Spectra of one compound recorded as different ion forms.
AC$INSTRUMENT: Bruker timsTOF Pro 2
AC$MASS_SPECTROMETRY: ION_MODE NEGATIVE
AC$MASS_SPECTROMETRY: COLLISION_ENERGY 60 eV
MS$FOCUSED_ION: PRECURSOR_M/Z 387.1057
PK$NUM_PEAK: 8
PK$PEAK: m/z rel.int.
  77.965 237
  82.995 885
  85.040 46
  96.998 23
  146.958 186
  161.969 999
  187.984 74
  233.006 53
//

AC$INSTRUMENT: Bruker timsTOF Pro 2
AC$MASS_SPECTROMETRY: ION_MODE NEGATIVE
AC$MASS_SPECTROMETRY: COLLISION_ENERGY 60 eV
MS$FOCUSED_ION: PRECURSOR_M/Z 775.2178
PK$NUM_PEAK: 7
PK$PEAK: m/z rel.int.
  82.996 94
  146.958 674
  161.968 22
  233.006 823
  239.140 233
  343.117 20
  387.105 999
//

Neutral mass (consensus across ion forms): 388.1130 from 387.1057 as [M-H]-; 388.1125 from 775.2178 as [2M-H]-
- Which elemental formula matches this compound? C16H24N2O5S2
- Assign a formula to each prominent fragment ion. from the [M-H]- precursor, 187.984 C6H6NO2S2-, 161.969 C4H4NO2S2-, 146.958 C4H3O2S2-, 82.995 C4H3S-, 77.965 NO2S-
- Candidate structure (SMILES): CC(NS(=O)(=O)c1cccs1)C(=O)NC1CCCCCCC1C(=O)O
